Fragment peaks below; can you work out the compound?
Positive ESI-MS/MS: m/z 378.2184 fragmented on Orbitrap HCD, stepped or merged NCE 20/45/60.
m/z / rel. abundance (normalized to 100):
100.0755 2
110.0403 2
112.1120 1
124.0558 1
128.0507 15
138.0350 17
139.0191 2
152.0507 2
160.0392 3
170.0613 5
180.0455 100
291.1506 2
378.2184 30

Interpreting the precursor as [M+H]+ gives M = 378.2184 - 1.0073, i.e. 377.2111 Da.
Note: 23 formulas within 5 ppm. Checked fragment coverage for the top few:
C20H28FN3O3 -0.9 ppm, 100%
C15H29ClFN7O +1.3 ppm, 87%
C13H28FN9OS -2.7 ppm, 100%
C15H31N5O4S +3.8 ppm, 86%
C18H28ClN7 +4.4 ppm, 73%
Coverage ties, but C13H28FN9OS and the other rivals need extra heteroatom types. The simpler C20H28FN3O3 is right (-0.9 ppm; RDBE 8).
Fragment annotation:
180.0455 C9H7FNO2+, loss of C11H22N2O
138.0350 C7H5FNO+, loss of C13H24N2O2
Candidate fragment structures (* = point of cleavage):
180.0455 *C(=O)c1ccc(F)c(NC(C)=O)c1
Annotation: CC(=O)Nc1cc(C(=O)N2CCC(CCN3CCOCC3)CC2)ccc1F, C20H28FN3O3
